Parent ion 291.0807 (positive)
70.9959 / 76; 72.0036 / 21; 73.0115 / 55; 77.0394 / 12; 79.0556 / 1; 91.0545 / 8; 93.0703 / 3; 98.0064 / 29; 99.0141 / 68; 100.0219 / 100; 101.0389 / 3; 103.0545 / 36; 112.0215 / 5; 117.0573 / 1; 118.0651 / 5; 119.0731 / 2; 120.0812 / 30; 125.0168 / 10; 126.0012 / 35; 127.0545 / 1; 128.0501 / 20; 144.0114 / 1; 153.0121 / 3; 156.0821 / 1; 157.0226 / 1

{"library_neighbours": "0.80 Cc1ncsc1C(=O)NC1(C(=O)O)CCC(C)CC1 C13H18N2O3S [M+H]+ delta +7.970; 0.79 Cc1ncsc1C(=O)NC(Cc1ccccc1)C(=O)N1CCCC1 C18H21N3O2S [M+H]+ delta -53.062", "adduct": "[M+H]+", "candidate_formulas": "C14H11F5O (+1.4 ppm), C14H14N2O3S (+3.1 ppm), C10H20ClFO4S (-7.1 ppm); 54 CHNOPSFCl formulas within 10 ppm", "formula": "C14H14N2O3S", "groups": "carboxylic acid; amide; benzene ring; thiazole", "smiles": "c1nc(C)c(C(=O)NC(Cc2ccccc2)C(=O)O)s1", "instrument": "Bruker timsTOF Pro 2", "collision_energy": "60 eV", "ccs": "166.9"}
